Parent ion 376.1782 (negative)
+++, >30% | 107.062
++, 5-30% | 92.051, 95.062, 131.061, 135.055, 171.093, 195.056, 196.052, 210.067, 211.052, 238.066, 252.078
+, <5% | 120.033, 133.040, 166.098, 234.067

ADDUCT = [M-H]-
NEUTRAL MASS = 377.1852
FORMULA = C21H23N5O2
SMILES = Cc1ccnc(NC(=O)CN(C)C(=O)c2c(C)nn(-c3ccccc3)c2C)c1
INSTRUMENT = Bruker timsTOF Pro 2
COLLISION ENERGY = 60 eV
CCS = 195.3
